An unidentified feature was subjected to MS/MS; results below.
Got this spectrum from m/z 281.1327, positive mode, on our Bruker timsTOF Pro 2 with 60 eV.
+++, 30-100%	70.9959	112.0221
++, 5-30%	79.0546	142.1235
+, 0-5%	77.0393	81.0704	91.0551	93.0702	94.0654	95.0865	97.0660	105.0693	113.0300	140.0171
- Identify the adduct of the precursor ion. [M+H]+
- Can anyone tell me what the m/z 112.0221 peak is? C5H6NS+
- What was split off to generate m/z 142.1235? C6H5NOS
- Neutral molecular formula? C14H20N2O2S
- Functional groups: amide, pyrrolidine, thiazole
- Elucidated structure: n1c(CC(=O)N2CCC3(CCOCC3)C2)csc1C
- Title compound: 2-(2-methyl-1,3-thiazol-4-yl)-1-{8-oxa-2-azaspiro[4.5]decan-2-yl}ethan-1-one
